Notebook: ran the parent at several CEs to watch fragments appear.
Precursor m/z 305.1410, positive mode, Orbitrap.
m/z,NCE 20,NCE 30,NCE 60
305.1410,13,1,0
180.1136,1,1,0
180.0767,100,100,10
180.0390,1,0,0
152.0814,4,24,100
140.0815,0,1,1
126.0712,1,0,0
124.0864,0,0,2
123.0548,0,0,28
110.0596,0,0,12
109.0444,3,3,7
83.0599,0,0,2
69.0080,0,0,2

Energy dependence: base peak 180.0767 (C8H10N3O2+) at low CE -> 152.0814 (C7H10N3O+) at high CE.
adduct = [M+H]+
formula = C15H17FN4O2
smiles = Cc1nc(N)n(CC(=O)NCc2ccc(F)cc2)c(=O)c1C
